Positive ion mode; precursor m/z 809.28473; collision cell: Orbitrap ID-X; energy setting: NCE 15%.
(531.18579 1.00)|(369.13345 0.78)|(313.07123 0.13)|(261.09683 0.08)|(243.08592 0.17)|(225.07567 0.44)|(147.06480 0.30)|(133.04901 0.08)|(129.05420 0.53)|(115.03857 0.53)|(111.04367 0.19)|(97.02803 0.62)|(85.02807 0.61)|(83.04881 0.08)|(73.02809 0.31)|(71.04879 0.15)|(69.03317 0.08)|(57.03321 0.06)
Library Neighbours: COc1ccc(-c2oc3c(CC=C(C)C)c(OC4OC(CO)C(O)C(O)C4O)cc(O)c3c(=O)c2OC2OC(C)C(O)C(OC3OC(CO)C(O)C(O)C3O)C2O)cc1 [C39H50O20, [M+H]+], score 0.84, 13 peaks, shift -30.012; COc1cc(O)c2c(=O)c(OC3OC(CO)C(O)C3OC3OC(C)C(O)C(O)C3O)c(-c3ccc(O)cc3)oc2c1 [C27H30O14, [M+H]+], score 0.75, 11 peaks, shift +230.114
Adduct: [M+H]+
Formula: C38H48O19
Smiles: C1(O)C(CO)OC(Oc2cc(O)c3c(=O)c(OC4OC(C)C(O)C(O)C4OC4OCC(O)C(O)C4O)c(-c4ccc(OC)cc4)oc3c2CC=C(C)C)C(O)C1O
Name: Epimedin B
